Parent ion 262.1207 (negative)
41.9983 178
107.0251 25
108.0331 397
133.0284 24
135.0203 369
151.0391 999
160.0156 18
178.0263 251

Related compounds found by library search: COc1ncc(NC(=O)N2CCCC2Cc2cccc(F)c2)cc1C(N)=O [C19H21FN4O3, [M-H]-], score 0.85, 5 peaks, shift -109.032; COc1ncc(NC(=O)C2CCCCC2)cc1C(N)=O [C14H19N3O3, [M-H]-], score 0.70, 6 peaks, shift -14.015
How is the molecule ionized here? [M-H]-
Monoisotopic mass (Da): 263.1270
State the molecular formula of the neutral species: C13H17N3O3
Label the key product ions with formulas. 178.0263 C7H4N3O3-; 135.0203 C6H3N2O2-; 108.0331 C5H4N2O-; 41.9983 CNO-
Informative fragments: 41.9983 = cyanate
Q: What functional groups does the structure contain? amide; methoxy; pyridine
Proposed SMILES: COc1ncc(NC(=O)C2CC2(C)C)cc1C(N)=O
Which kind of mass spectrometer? Orbitrap ID-X
Which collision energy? NCE 60%
